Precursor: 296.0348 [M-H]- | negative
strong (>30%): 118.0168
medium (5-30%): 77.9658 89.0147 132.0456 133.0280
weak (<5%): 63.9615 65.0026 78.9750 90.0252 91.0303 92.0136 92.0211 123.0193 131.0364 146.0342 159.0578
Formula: C11H11N3O5S. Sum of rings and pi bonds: 8. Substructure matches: carboxylic acid; sulfonamide; pyridine. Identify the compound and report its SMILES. O=C(O)CNS(=O)(=O)c1cnc2onc(C3CC3)c2c1. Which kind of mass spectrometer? Bruker timsTOF Pro 2. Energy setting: 60 eV. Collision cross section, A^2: 159.3.
